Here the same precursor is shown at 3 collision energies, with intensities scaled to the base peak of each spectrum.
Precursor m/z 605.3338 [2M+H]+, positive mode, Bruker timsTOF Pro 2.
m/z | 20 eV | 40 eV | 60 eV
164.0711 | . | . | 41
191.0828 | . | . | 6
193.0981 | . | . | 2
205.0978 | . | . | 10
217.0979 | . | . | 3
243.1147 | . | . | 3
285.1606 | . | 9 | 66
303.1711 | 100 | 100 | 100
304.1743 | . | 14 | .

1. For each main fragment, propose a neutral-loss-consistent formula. 303.1711 C17H23N2O3+, 285.1606 C17H21N2O2+, 164.0711 C9H10NO2+
2. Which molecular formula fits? C17H22N2O3
3. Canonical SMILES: CC(C)c1cc(C(=O)N2CC3CC4CC3C2C4O)cc(O)n1
